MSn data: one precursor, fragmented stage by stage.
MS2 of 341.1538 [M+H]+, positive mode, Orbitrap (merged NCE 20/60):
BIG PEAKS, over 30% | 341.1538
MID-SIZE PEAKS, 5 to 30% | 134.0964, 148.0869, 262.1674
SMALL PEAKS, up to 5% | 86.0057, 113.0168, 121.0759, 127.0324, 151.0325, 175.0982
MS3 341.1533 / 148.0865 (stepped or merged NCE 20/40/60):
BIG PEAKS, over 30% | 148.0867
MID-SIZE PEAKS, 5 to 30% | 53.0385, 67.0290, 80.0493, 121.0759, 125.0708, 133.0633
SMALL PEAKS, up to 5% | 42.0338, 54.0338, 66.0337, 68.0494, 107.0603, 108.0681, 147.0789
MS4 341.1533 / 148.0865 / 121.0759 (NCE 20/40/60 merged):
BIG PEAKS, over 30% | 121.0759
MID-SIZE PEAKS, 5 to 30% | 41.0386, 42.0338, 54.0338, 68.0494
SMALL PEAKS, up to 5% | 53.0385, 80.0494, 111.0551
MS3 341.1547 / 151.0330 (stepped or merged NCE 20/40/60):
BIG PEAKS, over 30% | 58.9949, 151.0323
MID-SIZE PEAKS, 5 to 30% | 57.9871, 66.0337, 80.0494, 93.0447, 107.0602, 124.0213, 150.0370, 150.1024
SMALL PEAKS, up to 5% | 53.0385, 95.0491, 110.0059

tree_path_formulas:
C17H21N6S+, minus C9H11N3S gives C8H10N3+, minus CHN gives C7H9N2+
C17H21N6S+, minus C10H14N4 gives C7H7N2S+
Best-fit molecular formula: C17H20N6S. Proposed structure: Cc1cc(N2CC3CN(c4nccs4)CC3C2)n2nc(C)cc2n1.
